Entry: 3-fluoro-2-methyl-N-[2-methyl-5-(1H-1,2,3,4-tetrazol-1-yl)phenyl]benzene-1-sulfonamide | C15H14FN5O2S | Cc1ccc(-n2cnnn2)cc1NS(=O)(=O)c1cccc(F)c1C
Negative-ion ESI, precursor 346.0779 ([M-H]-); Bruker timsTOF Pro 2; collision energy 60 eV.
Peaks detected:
Dominant (above 30% of base peak): [89.0400 [C7H5-], 109.0462 [C7H6F-], 144.0567 [C8H6N3-]]
Intermediate (5-30%): [117.0454, 125.0404, 127.0017 [C6H4FS-], 141.9897, 154.9967 [C7H4FOS-], 236.0635, 238.0788]
Minor (below 5%): [108.0371, 118.0533, 121.9834, 124.0321, 131.0477, 218.0729]
